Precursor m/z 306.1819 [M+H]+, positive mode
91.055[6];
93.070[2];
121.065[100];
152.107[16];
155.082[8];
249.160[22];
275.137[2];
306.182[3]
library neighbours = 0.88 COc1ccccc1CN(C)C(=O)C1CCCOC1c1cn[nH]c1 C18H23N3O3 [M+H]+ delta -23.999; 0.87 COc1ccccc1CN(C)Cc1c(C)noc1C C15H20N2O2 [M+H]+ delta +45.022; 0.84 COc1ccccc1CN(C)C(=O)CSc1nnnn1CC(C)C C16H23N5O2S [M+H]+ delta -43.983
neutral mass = 305.1739
formula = C16H23N3O3
precursor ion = C16H24N3O3+
fragments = 249.160 C14H21N2O2+; 155.082 C7H11N2O2+; 152.107 C9H14NO+; 121.065 C8H9O+; 91.055 C7H7+
smiles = COc1ccccc1CN(C)C(=O)NC1CCCCNC1=O
instrument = Bruker timsTOF Pro 2
collision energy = 20 eV
ccs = 168.3
